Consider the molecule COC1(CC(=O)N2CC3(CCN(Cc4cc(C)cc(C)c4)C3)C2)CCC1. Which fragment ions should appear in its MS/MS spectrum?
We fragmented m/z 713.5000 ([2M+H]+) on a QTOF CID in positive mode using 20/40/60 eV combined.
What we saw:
M/Z  RelativeIntensity  ion
357.2534  100  C22H33N2O2+
119.0854  25  C9H11+
207.1516  9
139.0859  8  C7H11N2O+
Collision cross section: 267.3
